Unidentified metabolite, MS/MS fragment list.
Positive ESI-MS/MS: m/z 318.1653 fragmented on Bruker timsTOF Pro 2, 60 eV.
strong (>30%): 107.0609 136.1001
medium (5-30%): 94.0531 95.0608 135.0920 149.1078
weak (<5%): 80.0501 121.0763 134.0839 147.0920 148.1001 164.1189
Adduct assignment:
[M+H]+
Exact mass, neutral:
317.1573
Formula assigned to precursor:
C14H25FN3O2S+
Fragment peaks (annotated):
149.1078 C9H13N2+; 136.1001 C8H12N2+; 135.0920 C8H11N2+; 107.0609 C6H7N2+; 94.0531 C5H6N2+
Q: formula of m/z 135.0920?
C8H11N2+
Lost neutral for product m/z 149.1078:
C5H12FNO2S
So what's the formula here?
C14H24FN3O2S
Compute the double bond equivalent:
4
Which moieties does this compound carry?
sulfonamide; imidazole
SMILES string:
CC(C)(CF)CS(=O)(=O)NCCc1cn2c(n1)CCCC2
